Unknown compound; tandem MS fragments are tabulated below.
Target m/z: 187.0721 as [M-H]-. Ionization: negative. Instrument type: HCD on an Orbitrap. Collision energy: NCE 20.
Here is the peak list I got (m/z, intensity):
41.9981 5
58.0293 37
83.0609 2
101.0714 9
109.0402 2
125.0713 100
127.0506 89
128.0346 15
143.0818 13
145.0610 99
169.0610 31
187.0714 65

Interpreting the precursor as [M-H]- gives M = 187.0721 + 1.0073, i.e. 188.0794 Da.
The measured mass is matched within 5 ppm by C7H12N2O4 alone (-1.8 ppm, RDBE 3).
My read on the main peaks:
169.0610 C7H9N2O3-, loss of water (H2O)
145.0610 C5H9N2O3-, loss of ketene (C2H2O)
143.0818 C6H11N2O2-, loss of carbon dioxide (CO2)
128.0346 C5H6NO3-, loss of C2H5NO
127.0506 C5H7N2O2-, loss of C2H4O2
125.0713 C6H9N2O-, loss of CH2O3
58.0293 C2H4NO-, loss of pyroglutamic acid (C5H7NO3)
Interpreted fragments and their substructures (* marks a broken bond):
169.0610 *C(=O)C(CCC(N)=O)NC(C)=O
145.0610 *NC(CCC(N)=O)C(=O)O
143.0818 *C(CCC(N)=O)NC(C)=O
NP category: Amino acids and Peptides > Small peptides
The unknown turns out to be N-Acetyl-L-glutamine; its formula is C7H12N2O4 and its SMILES is CC(=O)NC(CCC(N)=O)C(=O)O.
